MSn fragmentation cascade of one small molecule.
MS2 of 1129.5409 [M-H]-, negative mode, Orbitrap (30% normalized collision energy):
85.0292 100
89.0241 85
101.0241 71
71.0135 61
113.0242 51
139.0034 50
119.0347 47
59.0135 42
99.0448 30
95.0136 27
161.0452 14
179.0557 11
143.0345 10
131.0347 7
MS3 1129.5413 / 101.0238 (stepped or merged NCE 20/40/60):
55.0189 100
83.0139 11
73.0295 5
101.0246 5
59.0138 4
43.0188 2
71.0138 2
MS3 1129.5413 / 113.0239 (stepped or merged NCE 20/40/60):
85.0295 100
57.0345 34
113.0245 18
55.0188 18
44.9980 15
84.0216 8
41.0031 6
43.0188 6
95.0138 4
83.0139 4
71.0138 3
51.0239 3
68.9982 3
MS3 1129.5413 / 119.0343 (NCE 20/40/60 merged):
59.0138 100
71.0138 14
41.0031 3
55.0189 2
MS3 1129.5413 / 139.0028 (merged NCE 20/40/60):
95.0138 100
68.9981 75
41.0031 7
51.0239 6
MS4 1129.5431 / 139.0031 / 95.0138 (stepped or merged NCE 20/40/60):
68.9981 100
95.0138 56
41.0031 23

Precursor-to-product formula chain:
C55H85O24-, minus C51H80O21 gives C4H5O3-
C55H85O24-, minus C50H80O21 gives C5H5O3-
C55H85O24-, minus C51H78O20 gives C4H7O4-
FORMULA	C55H86O24
CLASS	Prenol lipids / Terpene glycosides
SMILES	CC=C(C)C(=O)OC1C(O)C2(COC(C)=O)C(O)CC3(C)C(=CCC4C5(C)CCC(OC6OC(C(=O)O)C(OC7OC(CO)C(O)C(O)C7O)C(O)C6OC6OC(CO)C(O)C(O)C6O)C(C)(CO)C5CCC43C)C2CC1(C)C
MAIN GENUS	Aesculus
